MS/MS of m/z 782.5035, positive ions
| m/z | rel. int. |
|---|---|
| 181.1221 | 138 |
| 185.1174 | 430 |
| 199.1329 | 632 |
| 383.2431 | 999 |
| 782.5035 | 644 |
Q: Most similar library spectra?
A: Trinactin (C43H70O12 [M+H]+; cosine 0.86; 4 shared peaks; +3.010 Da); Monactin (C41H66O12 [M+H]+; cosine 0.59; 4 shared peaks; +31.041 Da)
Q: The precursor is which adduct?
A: [M+NH4]+
Q: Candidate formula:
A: C42H68O12
Q: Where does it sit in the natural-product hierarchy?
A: Polyketides / Polyethers
Q: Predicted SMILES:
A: CCC1CC2CCC(O2)C(C)C(=O)OC(C)CC2CCC(O2)C(C)C(=O)OC(CC)CC2CCC(O2)C(C)C(=O)OC(C)CC2CCC(O2)C(C)C(=O)O1
Q: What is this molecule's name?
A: Dinactin
Q: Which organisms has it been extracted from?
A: Streptomyces puniceus, Streptomyces griseus, among others
Q: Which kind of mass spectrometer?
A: Orbitrap ID-X
Q: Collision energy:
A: NCE 20%
